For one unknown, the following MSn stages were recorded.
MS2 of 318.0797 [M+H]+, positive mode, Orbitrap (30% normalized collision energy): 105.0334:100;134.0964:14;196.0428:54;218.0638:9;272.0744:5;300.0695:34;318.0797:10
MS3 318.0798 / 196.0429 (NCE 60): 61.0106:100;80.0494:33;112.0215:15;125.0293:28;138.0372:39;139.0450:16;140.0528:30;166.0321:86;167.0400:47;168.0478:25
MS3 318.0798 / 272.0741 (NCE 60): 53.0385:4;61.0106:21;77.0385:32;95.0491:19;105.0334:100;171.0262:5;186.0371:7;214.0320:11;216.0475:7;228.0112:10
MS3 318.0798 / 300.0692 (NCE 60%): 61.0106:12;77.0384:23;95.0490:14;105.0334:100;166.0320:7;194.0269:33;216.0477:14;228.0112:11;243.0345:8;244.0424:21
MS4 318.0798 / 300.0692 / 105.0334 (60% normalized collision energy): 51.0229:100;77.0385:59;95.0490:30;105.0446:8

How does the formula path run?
C16H16NO4S+, minus C7H6O2 gives C9H10NO2S+
C16H16NO4S+, minus CH2O2 gives C15H14NO2S+
C16H16NO4S+, minus H2O gives C16H14NO3S+, minus C9H9NO2S gives C7H5O+
1. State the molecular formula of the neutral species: C16H15NO4S
2. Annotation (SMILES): O=C(O)CC1CC(C(=O)c2ccccc2)=C2SCCN2C1=O
